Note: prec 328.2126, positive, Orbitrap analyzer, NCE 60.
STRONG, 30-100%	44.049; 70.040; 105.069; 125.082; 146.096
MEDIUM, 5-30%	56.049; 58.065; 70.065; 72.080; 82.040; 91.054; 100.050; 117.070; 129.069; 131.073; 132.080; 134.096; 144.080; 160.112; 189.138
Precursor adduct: [M+H]+
What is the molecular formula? C18H25N5O
Report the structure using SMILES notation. CC(C)n1ncnc1CN1CCCNC(=O)C1Cc1ccccc1
